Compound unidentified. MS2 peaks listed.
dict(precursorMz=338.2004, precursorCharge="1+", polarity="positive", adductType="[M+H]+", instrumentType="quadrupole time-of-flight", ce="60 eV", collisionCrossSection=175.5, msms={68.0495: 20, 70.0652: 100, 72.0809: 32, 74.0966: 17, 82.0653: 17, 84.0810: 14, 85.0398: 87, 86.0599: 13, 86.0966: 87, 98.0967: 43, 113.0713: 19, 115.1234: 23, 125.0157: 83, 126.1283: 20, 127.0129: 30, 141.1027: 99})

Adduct [M+H]+ -> M = 338.2004 - 1.0073 = 337.1931 Da
Candidates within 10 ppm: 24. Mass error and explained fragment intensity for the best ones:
C18H28ClN3O +3.1 ppm, 94%
C17H28N3O2P +3.6 ppm, 94%
C16H24FN5O2 +5.1 ppm, 86%
C19H23N5O +8.5 ppm, 82%
C12H27N5O6 -8.9 ppm, 82%
Candidates C18H28ClN3O and C17H28N3O2P share identical fragment coverage; final call C18H28ClN3O (+3.1 ppm, RDBE 6).
Annotated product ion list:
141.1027 C7H13N2O+, loss of C11H16ClN
125.0157 C7H6Cl+, loss of C11H23N3O; chlorobenzyl
86.0966 C5H12N+, loss of C13H17ClN2O
85.0398 C3H5N2O+, loss of C15H24ClN
70.0652 C4H8N+, loss of C14H21ClN2O; pyrrolinium (proline/pyrrolidine immonium)
Parts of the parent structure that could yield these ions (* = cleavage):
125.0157 *Cc1cccc(Cl)c1
86.0966 *C(*)N(CC)CC
70.0652 *N(CC)CC
Identification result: N-[3-(3-chlorophenyl)propyl]-3-(diethylamino)pyrrolidine-1-carboxamide (C18H28ClN3O) with SMILES N(CCCc1cccc(Cl)c1)C(=O)N1CCC(N(CC)CC)C1.
